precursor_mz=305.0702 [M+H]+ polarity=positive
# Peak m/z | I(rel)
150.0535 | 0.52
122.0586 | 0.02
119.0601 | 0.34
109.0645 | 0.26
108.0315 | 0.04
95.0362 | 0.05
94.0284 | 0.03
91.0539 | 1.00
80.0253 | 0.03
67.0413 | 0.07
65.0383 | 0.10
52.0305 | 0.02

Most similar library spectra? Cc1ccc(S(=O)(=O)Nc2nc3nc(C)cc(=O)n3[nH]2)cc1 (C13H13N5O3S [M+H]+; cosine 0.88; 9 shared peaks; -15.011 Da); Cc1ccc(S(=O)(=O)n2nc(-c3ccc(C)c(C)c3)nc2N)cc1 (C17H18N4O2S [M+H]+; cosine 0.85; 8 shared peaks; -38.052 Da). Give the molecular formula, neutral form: C13H12N4O3S. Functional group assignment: benzene ring; furan. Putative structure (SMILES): Cc1ccc(S(=O)(=O)n2nc(-c3ccco3)nc2N)cc1. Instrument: Orbitrap ID-X. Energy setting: NCE 60%.
